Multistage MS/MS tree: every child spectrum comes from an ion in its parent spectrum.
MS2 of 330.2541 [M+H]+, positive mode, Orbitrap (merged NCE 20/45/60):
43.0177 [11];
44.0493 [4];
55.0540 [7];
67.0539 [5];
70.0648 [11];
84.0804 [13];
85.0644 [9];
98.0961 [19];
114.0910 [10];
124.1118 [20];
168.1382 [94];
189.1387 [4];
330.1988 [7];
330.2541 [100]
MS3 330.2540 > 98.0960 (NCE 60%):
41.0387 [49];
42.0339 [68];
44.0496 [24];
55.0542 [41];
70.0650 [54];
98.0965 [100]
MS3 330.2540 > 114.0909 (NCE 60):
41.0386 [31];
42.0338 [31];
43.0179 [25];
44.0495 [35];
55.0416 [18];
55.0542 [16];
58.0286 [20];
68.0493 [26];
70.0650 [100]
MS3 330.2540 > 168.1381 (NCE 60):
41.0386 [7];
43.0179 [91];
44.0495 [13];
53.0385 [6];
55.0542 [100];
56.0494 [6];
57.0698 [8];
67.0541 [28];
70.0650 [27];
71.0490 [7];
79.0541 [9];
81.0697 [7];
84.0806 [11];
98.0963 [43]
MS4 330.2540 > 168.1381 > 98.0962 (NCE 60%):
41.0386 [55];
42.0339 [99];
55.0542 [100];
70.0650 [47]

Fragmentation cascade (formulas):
C20H32N3O+ -(C14H20N2O)-> C6H12N+
C20H32N3O+ -(C14H20N2)-> C6H12NO+
C20H32N3O+ -(C10H14N2)-> C10H18NO+ -(C4H6O)-> C6H12N+
Formula	C20H31N3O
Smiles	c1ccc(N2CCN(C3CCN(CC4CCCO4)CC3)CC2)cc1
